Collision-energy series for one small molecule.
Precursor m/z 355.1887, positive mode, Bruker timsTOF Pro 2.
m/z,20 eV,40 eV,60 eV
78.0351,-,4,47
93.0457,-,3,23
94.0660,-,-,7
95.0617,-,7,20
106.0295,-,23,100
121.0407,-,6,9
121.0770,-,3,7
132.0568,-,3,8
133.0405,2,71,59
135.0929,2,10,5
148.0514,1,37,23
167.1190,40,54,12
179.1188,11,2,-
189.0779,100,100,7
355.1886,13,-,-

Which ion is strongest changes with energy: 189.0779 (C9H9N4O+) at the low end, 106.0295 (C6H4NO+) at the high end.
Adduct	[M+H]+
Fragments	189.0779 C9H9N4O+; 179.1188 C10H15N2O+; 167.1190 C9H15N2O+; 148.0514 C7H6N3O+; 133.0405 C7H5N2O+; 106.0295 C6H4NO+; 95.0617 C5H7N2+; 93.0457 C5H5N2+
Formula	C18H22N6O2
Smiles	Cc1noc(-c2cccnc2NCC2CCCOC2c2cnn(C)c2)n1
